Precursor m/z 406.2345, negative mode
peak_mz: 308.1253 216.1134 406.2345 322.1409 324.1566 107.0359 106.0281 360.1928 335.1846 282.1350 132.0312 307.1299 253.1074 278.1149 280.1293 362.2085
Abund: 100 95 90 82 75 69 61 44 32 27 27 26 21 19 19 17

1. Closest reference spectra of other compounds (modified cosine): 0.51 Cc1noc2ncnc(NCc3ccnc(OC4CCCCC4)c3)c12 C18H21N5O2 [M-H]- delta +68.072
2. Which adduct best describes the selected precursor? [M-H]-
3. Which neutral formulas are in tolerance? C17H29F4N7 (-0.7 ppm), C14H30F5N7O (-3.5 ppm), C21H36ClF2NO2 (+3.7 ppm), C22H29N7O (-3.9 ppm), C24H32F3NO (-4.5 ppm); 23 CHNOPSFCl formulas within 5 ppm
4. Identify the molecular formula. C22H29N7O
5. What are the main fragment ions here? 360.1928 C20H22N7-, 324.1566 C16H18N7O-, 322.1409 C16H16N7O-, 308.1253 C15H14N7O-, 132.0312 C5H2N5-
6. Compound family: Organoheterocyclic compounds > Oxazinanes > Morpholines
7. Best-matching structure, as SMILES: Cc1cc(N2CCOCC2)ccc1Nc1nc(NC2CCCCC2)c2[nH]cnc2n1
8. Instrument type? Orbitrap ID-X
9. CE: 60% (normalized)
